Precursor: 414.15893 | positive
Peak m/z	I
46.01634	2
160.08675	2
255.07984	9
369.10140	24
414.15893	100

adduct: [M+H]+
candidate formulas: C21H16FN9 (+0.9 ppm), C20H23N5O3S (-1.2 ppm), C20H21ClFN7 (-3.5 ppm); 68 CHNOPSFCl formulas within 5 ppm
formula: C20H23N5O3S
precursor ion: C20H24N5O3S+
smiles: Cc1cc(-c2cccnc2)nn1CCNC(=O)c1ccc(S(=O)(=O)N(C)C)cc1
instrument: Orbitrap ID-X
collision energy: NCE 20
